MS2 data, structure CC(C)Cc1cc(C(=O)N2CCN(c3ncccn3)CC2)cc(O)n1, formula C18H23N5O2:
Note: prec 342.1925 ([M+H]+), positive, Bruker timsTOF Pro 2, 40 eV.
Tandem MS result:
**MODERATE (5 to 30%)** 221.1294,163.0986,108.0452,107.0862,84.0818
**MAJOR (over 30%)** 178.0869,150.0921,94.0295
